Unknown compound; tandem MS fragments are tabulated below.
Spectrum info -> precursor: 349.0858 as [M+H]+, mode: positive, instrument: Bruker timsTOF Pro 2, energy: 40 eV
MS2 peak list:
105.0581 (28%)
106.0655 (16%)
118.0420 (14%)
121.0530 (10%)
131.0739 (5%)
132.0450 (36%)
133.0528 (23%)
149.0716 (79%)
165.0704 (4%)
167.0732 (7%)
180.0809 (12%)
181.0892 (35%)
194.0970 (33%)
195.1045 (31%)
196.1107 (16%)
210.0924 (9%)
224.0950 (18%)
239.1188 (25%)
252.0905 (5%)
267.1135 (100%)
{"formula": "C16H16N2O5S", "groups": "carboxylic acid; amide; aniline nitrogen; sulfonamide; benzene ring", "smiles": "c1(C(N)=O)ccc(N(C)S(=O)(=O)c2ccc(C(=O)O)c(C)c2)cc1"}
